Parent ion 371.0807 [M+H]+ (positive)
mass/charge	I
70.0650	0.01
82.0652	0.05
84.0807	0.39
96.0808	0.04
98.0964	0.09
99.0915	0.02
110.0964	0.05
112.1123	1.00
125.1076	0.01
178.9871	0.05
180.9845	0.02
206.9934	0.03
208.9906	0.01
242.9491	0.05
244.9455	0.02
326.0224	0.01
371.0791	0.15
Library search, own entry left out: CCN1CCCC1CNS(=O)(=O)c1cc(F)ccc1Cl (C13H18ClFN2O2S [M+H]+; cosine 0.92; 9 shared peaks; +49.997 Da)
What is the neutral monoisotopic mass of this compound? 370.0730
Deduce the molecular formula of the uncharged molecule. C14H18ClF3N2O2S
Fragment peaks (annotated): 112.1123 C7H14N+; 98.0964 C6H12N+; 84.0807 C5H10N+
Rings/DBs: 5
Please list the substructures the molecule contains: tertiary amine; sulfonamide; benzene ring; piperidine; trifluoromethyl; aryl chloride
Structure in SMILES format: CCN1CCCC(NS(=O)(=O)c2ccc(Cl)c(C(F)(F)F)c2)C1
Which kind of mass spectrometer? Bruker timsTOF Pro 2
Which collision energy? 40 eV
CCS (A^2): 183.9
